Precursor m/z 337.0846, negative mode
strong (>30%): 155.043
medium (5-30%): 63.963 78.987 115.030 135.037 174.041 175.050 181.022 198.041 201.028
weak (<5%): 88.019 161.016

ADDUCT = [M-H]-
CANDIDATE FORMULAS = C17H19ClO5 (-0.7 ppm), C13H17F3N2O3S (+2.0 ppm), C10H15F5N2O5 (+5.2 ppm), C13H23ClN2O2S2 (+8.7 ppm), C16H20ClN2O2P (-9.5 ppm); 96 CHNOPSFCl formulas within 10 ppm
FORMULA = C13H17F3N2O3S
FRAGMENTS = 181.022 C8H3F2N2O-; 155.043 C7H5F2N2-; 78.987 CH3O2S-
SMILES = CC(C)CC(=O)Nc1cc(C(F)(F)F)ccc1NS(C)(=O)=O
INSTRUMENT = Bruker timsTOF Pro 2
COLLISION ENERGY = 60 eV
CCS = 175.7
